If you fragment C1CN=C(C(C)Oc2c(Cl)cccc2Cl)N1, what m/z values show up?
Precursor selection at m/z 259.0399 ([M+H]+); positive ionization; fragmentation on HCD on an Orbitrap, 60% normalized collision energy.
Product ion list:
mz <- c(97.076, 98.084, 69.057, 70.052)
intensity <- c(100, 47, 3, 3)
label <- c("C5H9N2+", "C5H10N2+", "C4H7N+", "C3H6N2+")
